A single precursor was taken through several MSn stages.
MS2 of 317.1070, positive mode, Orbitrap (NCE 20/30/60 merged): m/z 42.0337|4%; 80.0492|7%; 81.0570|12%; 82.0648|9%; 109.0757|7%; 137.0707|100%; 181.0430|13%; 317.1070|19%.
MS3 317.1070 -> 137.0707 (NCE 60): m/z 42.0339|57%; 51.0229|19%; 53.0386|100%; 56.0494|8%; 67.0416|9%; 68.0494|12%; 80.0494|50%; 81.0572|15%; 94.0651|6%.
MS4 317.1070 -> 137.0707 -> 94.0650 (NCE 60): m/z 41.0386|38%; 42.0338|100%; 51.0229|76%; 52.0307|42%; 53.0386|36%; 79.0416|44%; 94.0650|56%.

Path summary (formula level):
C15H17N4O2S+ -(C8H8N2OS)-> C7H9N2O+ -(CHNO)-> C6H8N+
adduct: [M+H]+
formula: C15H16N4O2S
smiles: COc1ncc(Cn2cnc3sc(C)c(C)c3c2=O)c(C)n1
